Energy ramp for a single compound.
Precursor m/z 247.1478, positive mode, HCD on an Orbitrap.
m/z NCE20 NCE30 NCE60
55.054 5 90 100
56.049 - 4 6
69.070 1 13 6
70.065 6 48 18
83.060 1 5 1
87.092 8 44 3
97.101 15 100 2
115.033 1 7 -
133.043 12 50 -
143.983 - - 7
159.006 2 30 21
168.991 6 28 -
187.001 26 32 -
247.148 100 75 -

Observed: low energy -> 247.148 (C11H23N2O2S+) base peak; high energy -> 55.054 (C4H7+) base peak.
So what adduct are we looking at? [M+H]+
Q: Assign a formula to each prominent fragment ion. 133.043 C4H9N2OS+, 97.101 C7H13+, 87.092 C4H11N2+, 70.065 C4H8N+, 69.070 C5H9+, 55.054 C4H7+
Neutral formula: C11H22N2O2S
Propose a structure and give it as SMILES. NC1CCN(S(=O)(=O)CC2CCCCC2)C1
